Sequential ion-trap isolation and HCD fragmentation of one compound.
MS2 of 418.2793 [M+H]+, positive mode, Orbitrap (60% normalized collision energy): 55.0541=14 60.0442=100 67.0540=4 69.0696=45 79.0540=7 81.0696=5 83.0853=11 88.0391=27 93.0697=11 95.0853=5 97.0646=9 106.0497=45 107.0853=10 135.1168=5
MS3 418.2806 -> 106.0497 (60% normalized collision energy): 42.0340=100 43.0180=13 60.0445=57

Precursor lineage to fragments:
C21H40NO7+ -(C18H32O4)-> C3H8NO3+
Which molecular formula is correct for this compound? C21H39NO7. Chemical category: Organic acids and derivatives > Carboxylic acids and derivatives > Amino acids, peptides, and analogues. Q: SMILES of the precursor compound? CC(C)CCCCC(CC(=O)NC(CO)C(=O)O)OC(=O)CC(O)CCC(C)C.
